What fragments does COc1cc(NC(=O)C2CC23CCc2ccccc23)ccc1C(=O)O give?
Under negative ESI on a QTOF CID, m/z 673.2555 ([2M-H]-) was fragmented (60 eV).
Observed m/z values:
**> 30 %** 115.0547	122.0610	166.0500	336.1241
**5–30 %** 107.0367	144.0457	220.0619	292.1353
**≤ 5 %** 176.0728
